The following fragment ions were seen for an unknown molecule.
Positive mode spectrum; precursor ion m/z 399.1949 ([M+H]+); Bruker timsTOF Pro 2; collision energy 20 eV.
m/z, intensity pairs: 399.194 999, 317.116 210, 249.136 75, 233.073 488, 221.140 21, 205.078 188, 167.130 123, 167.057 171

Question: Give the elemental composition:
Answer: C20H23FN6O2
Question: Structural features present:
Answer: amide, benzene ring, aryl fluoride
Question: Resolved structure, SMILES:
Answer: Cc1cc(-c2noc(CCC(=O)Nc3ncn(C4CCCCC4)n3)n2)ccc1F
